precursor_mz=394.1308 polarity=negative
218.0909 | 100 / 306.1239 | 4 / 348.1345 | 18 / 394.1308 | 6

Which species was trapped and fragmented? [M-H]-. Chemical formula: C18H17F4N5O. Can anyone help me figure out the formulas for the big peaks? 218.0909 C9H11F3N3-. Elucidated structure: C1(c2ncc(C(F)(F)F)[nH]2)CCCN(C(=O)NCc2ccc(C#N)c(F)c2)C1. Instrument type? Bruker timsTOF Pro 2. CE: 20 eV. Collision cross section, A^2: 211.0.
